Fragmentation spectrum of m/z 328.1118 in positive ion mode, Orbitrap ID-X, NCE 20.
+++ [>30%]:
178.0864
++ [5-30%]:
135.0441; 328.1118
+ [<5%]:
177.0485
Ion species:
[M+H]+
Neutral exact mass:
327.1041
Formula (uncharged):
C17H17N3O2S
Which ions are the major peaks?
178.0864 C10H12NO2+; 135.0441 C8H7O2+
Fingerprint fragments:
135.0441 = methylenedioxybenzyl or methoxybenzoyl
2D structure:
COc1ccccc1C(=O)NCCn1ccc(-c2cccs2)n1
